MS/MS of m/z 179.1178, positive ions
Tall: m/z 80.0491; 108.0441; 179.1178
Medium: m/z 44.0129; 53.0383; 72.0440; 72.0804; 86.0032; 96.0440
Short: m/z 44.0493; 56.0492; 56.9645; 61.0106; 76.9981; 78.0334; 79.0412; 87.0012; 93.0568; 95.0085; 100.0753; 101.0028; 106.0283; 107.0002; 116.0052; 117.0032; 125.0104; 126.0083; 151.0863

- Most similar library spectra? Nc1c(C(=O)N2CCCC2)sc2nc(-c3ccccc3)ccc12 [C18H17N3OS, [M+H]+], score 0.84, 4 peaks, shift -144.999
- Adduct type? [M+H]+
- Which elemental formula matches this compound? C10H14N2O
- Major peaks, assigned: 108.0441 C6H6NO+; 80.0491 C5H6N+; 72.0804 C4H10N+; 72.0440 C3H6NO+; 53.0383 C4H5+
- What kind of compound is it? Pyridinecarboxylic acids and derivatives
- What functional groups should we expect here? amide; pyridine
- Give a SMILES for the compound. CCN(CC)C(=O)c1cccnc1
- Assigned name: Nikethamide
- Instrument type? Orbitrap ID-X
- Which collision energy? NCE 20/30/60 merged
